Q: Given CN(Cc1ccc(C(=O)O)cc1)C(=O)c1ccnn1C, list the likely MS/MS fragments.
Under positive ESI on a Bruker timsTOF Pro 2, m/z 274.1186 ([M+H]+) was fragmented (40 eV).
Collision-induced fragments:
Weak: 138.0661 [C6H8N3O+]; 118.0653 [C8H8N+]; 117.0579 [C8H7N+]; 105.0341 [C7H5O+]; 95.0610; 91.0545 [C7H7+]; 89.0391 [C7H5+]; 82.0526 [C4H6N2+]; 81.0449 [C4H5N2+]; 79.0549 [C6H7+] | Medium: 146.0608 [C9H8NO+]; 109.0403 [C5H5N2O+]; 77.0389 [C6H5+] | Strong: 135.0449 [C8H7O2+]; 107.0498 [C7H7O+]
CCS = 166.4
